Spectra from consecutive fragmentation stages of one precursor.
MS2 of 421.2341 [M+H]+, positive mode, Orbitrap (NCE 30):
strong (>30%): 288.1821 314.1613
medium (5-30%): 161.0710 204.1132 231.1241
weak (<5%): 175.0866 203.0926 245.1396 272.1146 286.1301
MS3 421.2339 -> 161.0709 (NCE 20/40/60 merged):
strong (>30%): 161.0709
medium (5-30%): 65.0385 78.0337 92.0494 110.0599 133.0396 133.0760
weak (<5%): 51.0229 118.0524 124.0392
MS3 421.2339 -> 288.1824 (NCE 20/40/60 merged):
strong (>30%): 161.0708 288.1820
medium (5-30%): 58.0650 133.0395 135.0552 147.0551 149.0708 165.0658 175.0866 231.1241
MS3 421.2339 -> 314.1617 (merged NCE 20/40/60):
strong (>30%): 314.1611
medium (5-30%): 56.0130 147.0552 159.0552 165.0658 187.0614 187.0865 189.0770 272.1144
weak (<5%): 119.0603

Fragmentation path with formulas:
C23H29N6O2+ -(C14H20N4O)-> C9H9N2O+
C23H29N6O2+ -(C8H7NO)-> C15H22N5O+
C23H29N6O2+ -(C7H9N)-> C16H20N5O2+
Provide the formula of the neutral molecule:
C23H28N6O2
SMILES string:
CC(C)c1noc(-c2cccnc2N2CCCN(C(=O)NCc3ccccc3)CC2)n1
Putative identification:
N-BENZYL-4-{3-[3-(PROPAN-2-YL)-1,2,4-OXADIAZOL-5-YL]PYRIDIN-2-YL}-1,4-DIAZEPANE-1-CARBOXAMIDE
